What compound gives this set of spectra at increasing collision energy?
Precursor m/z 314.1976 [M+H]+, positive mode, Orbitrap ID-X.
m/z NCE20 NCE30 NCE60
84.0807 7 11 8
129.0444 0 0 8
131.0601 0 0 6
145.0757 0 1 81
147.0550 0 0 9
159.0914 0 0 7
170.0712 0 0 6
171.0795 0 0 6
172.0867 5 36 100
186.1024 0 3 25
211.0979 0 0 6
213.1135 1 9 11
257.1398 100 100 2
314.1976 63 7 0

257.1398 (C14H17N4O+) is most intense at low collision energy but is overtaken by 172.0867 (C10H10N3+) at high collision energy.
1. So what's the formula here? C17H23N5O
2. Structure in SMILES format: c12ccccc1nc(N1CCOCC1)c(N1CCN(C)CC1)n2
3. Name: 2-(4-methylpiperazin-1-yl)-3-(morpholin-4-yl)quinoxaline
